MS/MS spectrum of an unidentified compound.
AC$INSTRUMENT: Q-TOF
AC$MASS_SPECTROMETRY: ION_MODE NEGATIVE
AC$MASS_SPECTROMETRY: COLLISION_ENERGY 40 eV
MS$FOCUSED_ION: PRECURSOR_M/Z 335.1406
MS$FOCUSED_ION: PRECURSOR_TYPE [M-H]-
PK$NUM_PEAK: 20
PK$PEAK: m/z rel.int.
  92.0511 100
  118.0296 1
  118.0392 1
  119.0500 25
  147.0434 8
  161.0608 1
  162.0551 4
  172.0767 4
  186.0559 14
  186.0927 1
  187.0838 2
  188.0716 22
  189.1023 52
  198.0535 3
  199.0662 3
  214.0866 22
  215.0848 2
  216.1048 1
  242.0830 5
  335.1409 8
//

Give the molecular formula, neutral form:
C20H20N2O3
Connectivity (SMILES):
O=C(Nc1ccccc1)C1CCCN1C(=O)c1ccc2c(c1)CCO2
